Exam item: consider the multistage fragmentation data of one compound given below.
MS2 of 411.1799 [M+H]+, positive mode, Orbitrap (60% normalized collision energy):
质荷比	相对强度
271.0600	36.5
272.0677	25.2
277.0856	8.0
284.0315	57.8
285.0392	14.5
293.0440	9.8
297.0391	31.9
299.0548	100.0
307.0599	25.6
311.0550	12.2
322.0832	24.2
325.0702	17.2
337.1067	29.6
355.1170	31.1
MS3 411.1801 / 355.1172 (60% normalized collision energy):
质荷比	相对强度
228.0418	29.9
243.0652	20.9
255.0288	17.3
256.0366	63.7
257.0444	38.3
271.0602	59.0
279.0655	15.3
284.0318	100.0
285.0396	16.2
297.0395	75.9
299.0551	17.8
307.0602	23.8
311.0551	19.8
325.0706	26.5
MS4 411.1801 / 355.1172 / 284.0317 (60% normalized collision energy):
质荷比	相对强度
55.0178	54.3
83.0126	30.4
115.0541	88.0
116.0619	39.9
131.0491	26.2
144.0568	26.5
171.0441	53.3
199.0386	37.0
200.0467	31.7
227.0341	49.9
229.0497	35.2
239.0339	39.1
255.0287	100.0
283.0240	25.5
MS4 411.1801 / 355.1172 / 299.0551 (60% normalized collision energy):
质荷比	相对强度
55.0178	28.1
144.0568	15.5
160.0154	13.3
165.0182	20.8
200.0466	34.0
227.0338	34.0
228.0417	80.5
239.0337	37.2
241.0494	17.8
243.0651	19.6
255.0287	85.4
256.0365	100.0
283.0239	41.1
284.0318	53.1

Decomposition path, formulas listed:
C24H27O6+, minus C4H8 gives C20H19O6+, minus C5H11 gives C15H8O6+
C24H27O6+, minus C4H8 gives C20H19O6+, minus C4H8 gives C16H11O6+
State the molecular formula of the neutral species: C24H26O6
Can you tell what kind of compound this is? Organoheterocyclic compounds > Benzopyrans
Biosynthetic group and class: Shikimates and Phenylpropanoids > Xanthones > Plant xanthones
What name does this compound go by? 1-Isomangostin
SMILES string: COc1c(O)cc2oc3cc(O)c4c(c3c(=O)c2c1CC=C(C)C)OC(C)(C)CC4
Which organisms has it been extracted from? Garcinia mangostana
